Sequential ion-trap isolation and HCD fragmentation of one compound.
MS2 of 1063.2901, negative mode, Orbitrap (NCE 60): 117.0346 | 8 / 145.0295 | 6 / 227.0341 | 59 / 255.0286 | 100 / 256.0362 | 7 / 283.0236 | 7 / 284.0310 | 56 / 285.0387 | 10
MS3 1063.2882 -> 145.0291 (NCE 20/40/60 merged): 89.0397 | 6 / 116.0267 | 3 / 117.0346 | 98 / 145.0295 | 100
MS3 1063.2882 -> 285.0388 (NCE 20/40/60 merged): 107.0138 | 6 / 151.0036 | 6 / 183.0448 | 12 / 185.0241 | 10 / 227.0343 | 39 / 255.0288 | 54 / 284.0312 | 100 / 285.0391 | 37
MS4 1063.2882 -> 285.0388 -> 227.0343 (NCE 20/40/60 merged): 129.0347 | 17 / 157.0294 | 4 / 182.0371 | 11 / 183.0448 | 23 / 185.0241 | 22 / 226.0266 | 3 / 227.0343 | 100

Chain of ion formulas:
C48H55O27- -(C39H50O25)-> C9H5O2-
1. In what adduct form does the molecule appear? [M-H]-
2. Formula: C48H56O27
3. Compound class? Flavonoid glycosides
4. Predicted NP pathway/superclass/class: Shikimates and Phenylpropanoids > Flavonoids
5. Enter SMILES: CC1OC(OC2C(Oc3c(-c4ccc(O)cc4)oc4cc(OC5OC(CO)C(O)C(OC6OC(CO)C(O)C(O)C6O)C5OC(=O)C=Cc5ccc(O)cc5)cc(O)c4c3=O)OC(CO)C(O)C2O)C(O)C(O)C1O
